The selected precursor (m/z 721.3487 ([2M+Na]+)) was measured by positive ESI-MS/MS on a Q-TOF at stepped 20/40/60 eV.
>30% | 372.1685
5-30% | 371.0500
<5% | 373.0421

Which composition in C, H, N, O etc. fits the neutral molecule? C21H23N3O2. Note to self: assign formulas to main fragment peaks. 372.1685 C21H23N3NaO2+. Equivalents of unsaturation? 12.
